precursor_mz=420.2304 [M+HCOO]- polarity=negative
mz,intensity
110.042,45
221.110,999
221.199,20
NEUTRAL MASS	375.2322
CANDIDATE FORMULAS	C21H30FN3O2 (0.0 ppm), C11H31F2N9OS (-4.9 ppm), C17H26FN9 (+7.1 ppm), C13H31F2N5O5 (+7.7 ppm), C18H34FN3O2S (-9.0 ppm); 29 CHNOPSFCl formulas within 10 ppm
FORMULA	C21H30FN3O2
SMILES	CC1CCC(CNC(=O)N2CCC(C(=O)Nc3cccc(F)c3)CC2)CC1
INSTRUMENT	Bruker timsTOF Pro 2
COLLISION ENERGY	40 eV
CCS	207.7
